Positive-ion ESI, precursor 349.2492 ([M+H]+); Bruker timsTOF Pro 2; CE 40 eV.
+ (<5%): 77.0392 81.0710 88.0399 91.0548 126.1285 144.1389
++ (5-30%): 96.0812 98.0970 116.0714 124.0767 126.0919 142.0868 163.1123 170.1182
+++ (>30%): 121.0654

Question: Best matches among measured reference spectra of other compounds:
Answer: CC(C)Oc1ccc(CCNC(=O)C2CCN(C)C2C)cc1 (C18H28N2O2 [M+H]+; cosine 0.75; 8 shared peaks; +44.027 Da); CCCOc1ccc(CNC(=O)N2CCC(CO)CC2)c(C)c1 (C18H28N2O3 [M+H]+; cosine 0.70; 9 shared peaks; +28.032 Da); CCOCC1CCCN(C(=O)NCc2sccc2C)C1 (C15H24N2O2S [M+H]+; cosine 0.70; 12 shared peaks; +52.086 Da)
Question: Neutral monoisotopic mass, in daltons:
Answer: 348.2413
Question: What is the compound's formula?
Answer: C20H32N2O3
Question: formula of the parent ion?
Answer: C20H33N2O3+
Question: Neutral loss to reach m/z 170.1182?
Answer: C11H17NO
Question: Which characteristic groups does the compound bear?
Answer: urea; benzene ring; piperidine
Question: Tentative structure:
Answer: CCCOc1ccc(CNC(=O)N2CCCC(COCC)C2)c(C)c1
